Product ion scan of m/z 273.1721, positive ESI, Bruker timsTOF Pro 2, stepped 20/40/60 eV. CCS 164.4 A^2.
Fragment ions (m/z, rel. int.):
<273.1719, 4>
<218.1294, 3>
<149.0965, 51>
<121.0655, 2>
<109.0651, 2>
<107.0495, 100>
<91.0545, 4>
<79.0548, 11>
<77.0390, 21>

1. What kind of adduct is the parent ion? [M+H]+
2. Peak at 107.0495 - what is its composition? C7H7O+
3. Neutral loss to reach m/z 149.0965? C5H8N4
4. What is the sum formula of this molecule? C15H20N4O
5. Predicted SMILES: CC(C)Oc1ccccc1CN1CC(n2ccnn2)C1
6. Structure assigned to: 1-(1-{[2-(propan-2-yloxy)phenyl]methyl}azetidin-3-yl)-1H-1,2,3-triazole
